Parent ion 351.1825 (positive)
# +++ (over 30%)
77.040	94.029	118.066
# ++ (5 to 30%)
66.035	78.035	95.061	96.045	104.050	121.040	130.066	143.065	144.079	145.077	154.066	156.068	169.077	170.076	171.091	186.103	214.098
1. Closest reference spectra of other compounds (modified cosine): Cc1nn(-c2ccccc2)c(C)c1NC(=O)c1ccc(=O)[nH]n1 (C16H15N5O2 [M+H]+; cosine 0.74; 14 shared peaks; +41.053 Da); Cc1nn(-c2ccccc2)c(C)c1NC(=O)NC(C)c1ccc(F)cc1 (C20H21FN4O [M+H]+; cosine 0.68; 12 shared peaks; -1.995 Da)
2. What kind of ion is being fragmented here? [M+H]+
3. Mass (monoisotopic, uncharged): 350.1743
4. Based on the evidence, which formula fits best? C20H22N4O2
5. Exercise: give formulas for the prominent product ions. 214.098 C12H12N3O+, 171.091 C11H11N2+, 118.066 C8H8N+, 94.029 C5H4NO+, 77.040 C6H5+
6. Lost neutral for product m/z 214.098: C8H11NO
7. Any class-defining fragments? 77.040 = phenyl
8. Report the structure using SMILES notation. Cc1nn(-c2ccccc2)c(C)c1NC(=O)c1cccc(OC(C)C)n1
9. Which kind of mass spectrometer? Bruker timsTOF Pro 2
10. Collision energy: 60 eV
11. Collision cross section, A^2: 193.9
